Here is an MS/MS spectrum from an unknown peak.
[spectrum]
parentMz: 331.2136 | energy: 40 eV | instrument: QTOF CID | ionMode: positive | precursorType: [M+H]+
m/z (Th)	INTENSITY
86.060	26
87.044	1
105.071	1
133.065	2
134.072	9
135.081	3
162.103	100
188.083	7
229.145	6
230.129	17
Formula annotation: C18H26N4O2
Structure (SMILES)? CCn1c(NC(=O)CCCNC(=O)C(C)(C)C)nc2ccccc21
